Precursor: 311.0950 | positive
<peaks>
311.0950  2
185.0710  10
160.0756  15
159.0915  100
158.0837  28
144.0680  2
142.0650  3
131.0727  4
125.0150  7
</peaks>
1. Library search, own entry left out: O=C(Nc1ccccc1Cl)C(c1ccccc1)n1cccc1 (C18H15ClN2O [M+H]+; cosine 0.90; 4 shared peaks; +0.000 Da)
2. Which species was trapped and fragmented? [M+H]+
3. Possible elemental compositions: C18H15ClN2O (+1.4 ppm), C16H20ClO2P (-3.9 ppm), C9H19N4O4PS (+4.1 ppm), C10H18F4O4S (+4.9 ppm); 30 CHNOPSFCl formulas within 5 ppm
4. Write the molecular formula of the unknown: C18H15ClN2O
5. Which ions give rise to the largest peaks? 185.0710 C11H9N2O+; 159.0915 C10H11N2+; 158.0837 C10H10N2+; 125.0150 C7H6Cl+
6. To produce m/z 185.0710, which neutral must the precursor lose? C7H7Cl
7. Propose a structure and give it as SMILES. Cc1ccc2c(NC(=O)Cc3ccc(Cl)cc3)cccc2n1
8. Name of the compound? 2-(4-chlorophenyl)-N-(2-methylquinolin-5-yl)acetamide
9. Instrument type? Orbitrap ID-X
10. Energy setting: NCE 60%
